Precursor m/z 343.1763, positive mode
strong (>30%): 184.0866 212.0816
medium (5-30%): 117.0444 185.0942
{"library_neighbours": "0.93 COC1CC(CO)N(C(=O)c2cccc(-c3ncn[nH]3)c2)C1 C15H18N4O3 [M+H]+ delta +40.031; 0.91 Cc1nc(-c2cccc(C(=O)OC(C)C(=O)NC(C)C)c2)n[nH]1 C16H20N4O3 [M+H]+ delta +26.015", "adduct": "[M+H]+", "formula": "C18H22N4O3", "precursor_ion": "C18H23N4O3+", "smiles": "O=C(c1ccc(-c2n[nH]c(C3CC3)n2)cc1)N1CCOCC1CCO", "instrument": "Orbitrap ID-X", "collision_energy": "60% (normalized)"}
